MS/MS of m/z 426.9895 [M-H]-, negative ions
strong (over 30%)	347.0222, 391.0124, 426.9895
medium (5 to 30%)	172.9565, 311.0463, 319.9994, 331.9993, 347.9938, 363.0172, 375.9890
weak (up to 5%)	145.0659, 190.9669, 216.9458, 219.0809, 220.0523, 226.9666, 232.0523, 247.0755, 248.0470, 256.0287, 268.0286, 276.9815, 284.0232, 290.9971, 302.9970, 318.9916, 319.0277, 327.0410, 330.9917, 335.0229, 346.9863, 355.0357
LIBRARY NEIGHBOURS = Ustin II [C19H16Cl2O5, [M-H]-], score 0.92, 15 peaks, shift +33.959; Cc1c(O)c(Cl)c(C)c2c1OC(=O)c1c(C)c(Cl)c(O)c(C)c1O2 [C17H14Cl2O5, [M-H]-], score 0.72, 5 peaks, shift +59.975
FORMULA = C19H15Cl3O5
FRAGMENTS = 391.0124 C19H13Cl2O5-; 363.0172 C18H13Cl2O4-; 347.0222 C18H13Cl2O3-
NP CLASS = Polyketides / Aromatic polyketides
NAME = Ustin
SMILES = CC=C(C)c1c(Cl)c(O)c(C)c2c1Oc1c(Cl)c(O)c(Cl)c(C)c1C(=O)O2
MAIN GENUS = Aspergillus
INSTRUMENT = Orbitrap ID-X, MSn scans merged into one pseudo-MS2
COLLISION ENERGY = merged NCE 20/30/40/60
